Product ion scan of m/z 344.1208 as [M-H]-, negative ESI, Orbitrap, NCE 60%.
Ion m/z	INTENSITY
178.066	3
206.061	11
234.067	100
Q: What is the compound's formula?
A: C21H16FN3O
Q: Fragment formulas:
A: 234.067 C14H8N3O-
Q: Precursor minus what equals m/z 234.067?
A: C7H7F
Q: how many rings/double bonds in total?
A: 15
Q: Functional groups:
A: benzene ring; pyridine; pyrazole; aryl fluoride
Q: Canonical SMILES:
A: Fc1ccc(COc2cccc(-c3[nH]ncc3-c3ccncc3)c2)cc1
Q: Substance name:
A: LolCDE-IN-1
